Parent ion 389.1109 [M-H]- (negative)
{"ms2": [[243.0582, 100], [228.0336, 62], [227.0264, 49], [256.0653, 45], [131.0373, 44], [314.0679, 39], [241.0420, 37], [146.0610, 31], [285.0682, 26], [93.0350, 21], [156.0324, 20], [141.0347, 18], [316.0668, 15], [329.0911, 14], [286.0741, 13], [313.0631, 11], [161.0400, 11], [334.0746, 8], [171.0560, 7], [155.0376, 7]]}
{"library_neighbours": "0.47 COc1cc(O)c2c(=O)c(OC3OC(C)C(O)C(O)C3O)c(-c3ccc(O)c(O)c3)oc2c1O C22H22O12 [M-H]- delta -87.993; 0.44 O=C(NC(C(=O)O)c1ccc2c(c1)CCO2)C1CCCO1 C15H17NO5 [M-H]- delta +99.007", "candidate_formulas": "C18H14N8O3 (-1.8 ppm), C15H26ClF2O5P (+1.9 ppm), C20H17F3N2O3 (-2.4 ppm), C22H21ClF2O2 (-4.2 ppm), C20H20ClFN2O3 (+9.0 ppm); 158 CHNOPSFCl formulas within 10 ppm", "formula": "C20H17F3N2O3", "fragments": "329.0911 C18H12F3N2O-; 314.0679 C17H9F3N2O-; 256.0653 C14H9FN2O2-; 156.0324 C9H4N2O-; 146.0610 C9H8NO-; 141.0347 C10H5O-; 131.0373 C8H5NO-; 93.0350 C6H5O-", "rdbe": "12", "name": "rac-(2R,3R)-N-[(4-cyano-3-methoxyphenyl)methyl]-2-(trifluoromethyl)-3,4-dihydro-2H-1-benzopyran-3-carboxamide", "smiles": "COc1cc(CNC(=O)C2Cc3ccccc3OC2C(F)(F)F)ccc1C#N", "instrument": "Bruker timsTOF Pro 2", "collision_energy": "40 eV", "ccs": "185.8"}
